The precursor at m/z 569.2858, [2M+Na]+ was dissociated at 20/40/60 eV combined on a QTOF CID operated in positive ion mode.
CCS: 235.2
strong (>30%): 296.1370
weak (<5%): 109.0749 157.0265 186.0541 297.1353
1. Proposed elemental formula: C15H19N3O2
2. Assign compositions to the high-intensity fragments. 296.1370 C15H19N3NaO2+, 157.0265 C8H6NaO2+
3. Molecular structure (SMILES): CCn1cc(CN(C)Cc2ccccc2C(=O)O)cn1
4. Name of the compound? 2-({[(1-ethyl-1H-pyrazol-4-yl)methyl](methyl)amino}methyl)benzoic acid
